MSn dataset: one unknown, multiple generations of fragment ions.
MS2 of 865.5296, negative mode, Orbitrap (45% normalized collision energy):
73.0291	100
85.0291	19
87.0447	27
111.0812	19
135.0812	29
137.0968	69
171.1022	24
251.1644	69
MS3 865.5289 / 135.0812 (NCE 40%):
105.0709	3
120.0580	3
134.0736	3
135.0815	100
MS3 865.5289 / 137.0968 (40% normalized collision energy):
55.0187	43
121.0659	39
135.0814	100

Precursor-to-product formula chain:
C47H77O14-, minus C38H66O13 gives C9H11O-
C47H77O14-, minus C38H64O13 gives C9H13O-
Adduct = [M-H]-
Formula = C47H78O14
Class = Lipids and lipid-like molecules > Fatty Acyls > Fatty acids and conjugates
Np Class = Polyketides; Polyethers; Polyether ionophores
Smiles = COC1CCC(OC2CC(C3(C)CCC4(CC(O)C(C)C(C(C)C=C(C)C(=O)C(C)CC(C)C(=O)O)O4)O3)OC3(OC(C4OC(O)(CO)C(C)CC4C)CC3C)C2C)OC1C
Name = Dianemycin
